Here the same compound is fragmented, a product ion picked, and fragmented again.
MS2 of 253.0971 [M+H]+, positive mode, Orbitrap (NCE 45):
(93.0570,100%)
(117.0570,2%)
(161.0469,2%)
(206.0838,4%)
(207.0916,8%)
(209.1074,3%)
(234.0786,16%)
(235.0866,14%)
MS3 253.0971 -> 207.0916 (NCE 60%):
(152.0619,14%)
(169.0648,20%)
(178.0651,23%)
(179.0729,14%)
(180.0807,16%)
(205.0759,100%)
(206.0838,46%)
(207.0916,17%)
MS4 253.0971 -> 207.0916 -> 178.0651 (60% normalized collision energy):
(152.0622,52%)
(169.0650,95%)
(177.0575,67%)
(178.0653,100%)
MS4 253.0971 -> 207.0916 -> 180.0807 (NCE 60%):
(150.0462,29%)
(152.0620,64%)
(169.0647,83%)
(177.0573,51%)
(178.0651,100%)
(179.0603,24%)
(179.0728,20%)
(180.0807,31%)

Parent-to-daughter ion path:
C15H13N2O2+ -(CH2O2)-> C14H11N2+ -(CH3N)-> C13H8N+
C15H13N2O2+ -(CH2O2)-> C14H11N2+ -(CHN)-> C13H10N+
- Identify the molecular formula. C15H12N2O2
- Compound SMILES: O=C(O)c1cc2ccccc2n1Cc1ccncc1
